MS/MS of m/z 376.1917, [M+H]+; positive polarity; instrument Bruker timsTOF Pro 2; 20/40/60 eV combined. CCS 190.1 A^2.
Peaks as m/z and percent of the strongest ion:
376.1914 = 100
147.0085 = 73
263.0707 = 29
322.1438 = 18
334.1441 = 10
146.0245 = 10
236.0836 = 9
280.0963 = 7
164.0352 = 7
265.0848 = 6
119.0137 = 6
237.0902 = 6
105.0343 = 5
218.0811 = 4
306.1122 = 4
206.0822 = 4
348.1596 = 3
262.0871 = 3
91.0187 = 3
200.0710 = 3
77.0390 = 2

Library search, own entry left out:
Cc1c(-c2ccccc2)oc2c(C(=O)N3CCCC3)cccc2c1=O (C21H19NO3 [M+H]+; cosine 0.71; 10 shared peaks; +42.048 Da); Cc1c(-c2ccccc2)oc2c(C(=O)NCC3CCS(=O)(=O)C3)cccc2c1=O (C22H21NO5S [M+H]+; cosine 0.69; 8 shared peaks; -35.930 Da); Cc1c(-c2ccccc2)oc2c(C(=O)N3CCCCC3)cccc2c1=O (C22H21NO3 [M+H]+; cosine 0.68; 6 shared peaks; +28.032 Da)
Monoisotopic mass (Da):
375.1834
Chemical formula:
C24H25NO3
What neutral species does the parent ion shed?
C3H6 (propene) to 334.1441
Annotated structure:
Cc1c(-c2ccccc2)oc2c(C(=O)N(C(C)C)C3CCC3)cccc2c1=O
Name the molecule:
N-cyclobutyl-3-methyl-4-oxo-2-phenyl-N-(propan-2-yl)-4H-chromene-8-carboxamide
